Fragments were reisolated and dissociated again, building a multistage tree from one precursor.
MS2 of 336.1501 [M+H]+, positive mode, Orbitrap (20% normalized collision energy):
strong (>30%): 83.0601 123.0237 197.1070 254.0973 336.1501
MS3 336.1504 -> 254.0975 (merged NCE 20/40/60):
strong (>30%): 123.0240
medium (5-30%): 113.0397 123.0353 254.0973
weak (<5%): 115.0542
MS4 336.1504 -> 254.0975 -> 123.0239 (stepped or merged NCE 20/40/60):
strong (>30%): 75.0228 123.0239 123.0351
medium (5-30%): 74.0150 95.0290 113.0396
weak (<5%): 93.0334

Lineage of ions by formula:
C20H19FN3O+ -(C4H6N2)-> C16H13FNO+ -(C9H9N)-> C7H4FO+
formula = C20H18FN3O
smiles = Cn1cc(C2CN(C(=O)c3ccccc3F)Cc3ccccc32)cn1
